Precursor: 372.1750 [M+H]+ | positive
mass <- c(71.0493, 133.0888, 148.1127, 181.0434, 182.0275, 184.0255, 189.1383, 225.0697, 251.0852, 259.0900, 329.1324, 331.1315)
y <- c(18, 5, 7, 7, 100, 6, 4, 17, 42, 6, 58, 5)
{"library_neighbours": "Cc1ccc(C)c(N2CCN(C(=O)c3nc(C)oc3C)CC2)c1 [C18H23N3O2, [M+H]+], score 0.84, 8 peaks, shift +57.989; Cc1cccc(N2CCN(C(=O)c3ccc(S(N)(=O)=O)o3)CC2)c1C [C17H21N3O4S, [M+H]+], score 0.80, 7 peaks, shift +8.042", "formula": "C20H25N3O2S", "smiles": "Cc1cccc(N2CCN(C(=O)c3csc(C4CCCO4)n3)CC2)c1C", "instrument": "Bruker timsTOF Pro 2", "collision_energy": "40 eV", "ccs": "194.1"}
